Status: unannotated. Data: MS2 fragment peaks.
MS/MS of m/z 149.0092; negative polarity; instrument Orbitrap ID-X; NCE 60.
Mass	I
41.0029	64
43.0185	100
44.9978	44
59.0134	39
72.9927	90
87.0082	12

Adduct [M-H]- -> M = 149.0092 + 1.0073 = 150.0165 Da
One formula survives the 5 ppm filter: C4H6O6, +0.3 ppm off, RDBE 2.
Here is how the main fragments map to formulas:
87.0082 C3H3O3-, loss of CH2O3
72.9927 C2HO3-, loss of C2H4O3
59.0134 C2H3O2-, loss of C2H2O4; acetate or sugar cross-ring ion
44.9978 CHO2-, loss of C3H4O4
43.0185 C2H3O-, loss of C2H2O5
41.0029 C2HO-, loss of C2H4O5
Verdict: Tartaric acid, formula C4H6O6, SMILES O=C(O)C(O)C(O)C(=O)O.
What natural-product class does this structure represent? Fatty acids; Fatty Acids and Conjugates
